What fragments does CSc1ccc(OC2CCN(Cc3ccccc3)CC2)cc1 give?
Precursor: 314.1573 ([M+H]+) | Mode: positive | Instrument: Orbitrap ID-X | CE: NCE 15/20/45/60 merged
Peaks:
(314.1571, 1.000)[C19H24NOS+] (174.1277, 0.096)[C12H16N+] (91.0540, 0.421)[C7H7+] (84.0805, 0.080)[C5H10N+]
